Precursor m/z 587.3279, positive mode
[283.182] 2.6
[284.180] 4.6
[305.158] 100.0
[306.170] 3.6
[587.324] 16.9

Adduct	[2M+Na]+
Formula	C13H22N4O3
Fragments	305.158 C13H22N4NaO3+
Instrument	Bruker timsTOF Pro 2
Collision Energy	20 eV
Ccs	237.4
